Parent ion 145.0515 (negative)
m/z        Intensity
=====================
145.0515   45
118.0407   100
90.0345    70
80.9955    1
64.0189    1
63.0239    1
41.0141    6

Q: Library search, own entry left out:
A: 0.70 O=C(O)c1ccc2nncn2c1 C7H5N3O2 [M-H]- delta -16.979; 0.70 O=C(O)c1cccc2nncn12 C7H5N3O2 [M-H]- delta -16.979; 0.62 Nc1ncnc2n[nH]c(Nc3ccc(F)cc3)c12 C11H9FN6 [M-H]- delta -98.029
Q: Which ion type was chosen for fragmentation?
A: [M-H]-
Q: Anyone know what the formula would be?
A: C7H6N4
Q: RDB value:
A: 7
Q: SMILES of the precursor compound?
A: c1cncc(-c2cn[nH]n2)c1
Q: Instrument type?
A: Orbitrap ID-X
Q: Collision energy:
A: NCE 30%
